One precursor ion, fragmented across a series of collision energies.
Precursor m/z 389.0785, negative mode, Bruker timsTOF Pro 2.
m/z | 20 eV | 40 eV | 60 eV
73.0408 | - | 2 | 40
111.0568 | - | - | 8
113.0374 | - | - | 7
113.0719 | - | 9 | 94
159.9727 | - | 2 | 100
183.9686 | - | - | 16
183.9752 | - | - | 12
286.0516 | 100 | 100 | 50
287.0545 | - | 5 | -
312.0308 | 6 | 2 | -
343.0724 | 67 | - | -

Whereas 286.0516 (C12H14Cl2N3O-) is the most intense fragment under gentle conditions, 159.9727 (C6H4Cl2N-) prevails under harsh ones.
What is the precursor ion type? [M+HCOO]-. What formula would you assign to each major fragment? 343.0724 C14H17Cl2N4O2-; 286.0516 C12H14Cl2N3O-; 183.9752 C8H4Cl2N-; 159.9727 C6H4Cl2N-; 113.0719 C5H9N2O-; 73.0408 C2H5N2O-. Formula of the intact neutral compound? C14H18Cl2N4O2. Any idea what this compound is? N-[1-(2,4-dichlorophenyl)pyrrolidin-3-yl]-2-[(methylcarbamoyl)amino]acetamide. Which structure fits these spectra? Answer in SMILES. N(CC(=O)NC1CCN(c2ccc(Cl)cc2Cl)C1)C(=O)NC.
